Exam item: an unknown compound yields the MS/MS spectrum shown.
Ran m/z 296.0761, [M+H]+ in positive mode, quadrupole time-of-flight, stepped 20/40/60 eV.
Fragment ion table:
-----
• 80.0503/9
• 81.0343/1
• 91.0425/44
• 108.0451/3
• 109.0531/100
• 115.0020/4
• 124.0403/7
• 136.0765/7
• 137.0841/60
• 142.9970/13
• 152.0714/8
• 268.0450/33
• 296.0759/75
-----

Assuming [M+H]+, subtracting the adduct gives 296.0761 - 1.0073 = 295.0688 Da for the neutral.
Entry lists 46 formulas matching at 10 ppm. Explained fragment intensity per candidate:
C13H13NO7 -1.3 ppm, 100%
C14H14FNO3S +3.3 ppm, 100%
C9H9N7O5 +7.8 ppm, 100%
Fragment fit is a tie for C14H14FNO3S and C13H13NO7. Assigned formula C14H14FNO3S (+3.3 ppm, RDBE 8).
Working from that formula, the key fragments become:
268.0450 C12H11FNO3S+, loss of ethylene (C2H4)
142.9970 C6H4FOS+, loss of C8H11NO2
137.0841 C8H11NO+, loss of C6H4FO2S
115.0020 C5H4FS+, loss of C9H11NO3
Parts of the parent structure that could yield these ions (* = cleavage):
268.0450 *Oc1cccc(CS(=O)(=O)c2ccccc2F)n1
137.0841 *Cc1cccc(OCC)n1
The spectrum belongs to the C14H14FNO3S compound CCOc1cccc(CS(=O)(=O)c2ccccc2F)n1.
